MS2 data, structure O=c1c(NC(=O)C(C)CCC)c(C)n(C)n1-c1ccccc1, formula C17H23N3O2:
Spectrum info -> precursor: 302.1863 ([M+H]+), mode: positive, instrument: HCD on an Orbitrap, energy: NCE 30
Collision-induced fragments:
strong (>30%): 71.0854 [C5H11+] 204.1132 [C11H14N3O+] 284.1761 [C17H22N3O+]
medium (5-30%): 56.0495 [C3H6N+] 83.0603 [C4H7N2+] 99.0804 [C6H11O+] 159.0917 [C10H11N2+] 187.0867 [C11H11N2O+] 213.0900 214.0976 [C12H12N3O+]
weak (<5%): 200.0820 [C11H10N3O+]
